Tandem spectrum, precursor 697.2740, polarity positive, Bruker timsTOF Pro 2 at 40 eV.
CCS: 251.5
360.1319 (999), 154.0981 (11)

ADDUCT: [2M+Na]+
FORMULA: C19H19N3O3
FRAGMENTS: 360.1319 C19H19N3NaO3+
SMILES: Cc1nc2cc(NC(=O)c3ccccc3N3CCOCC3)ccc2o1
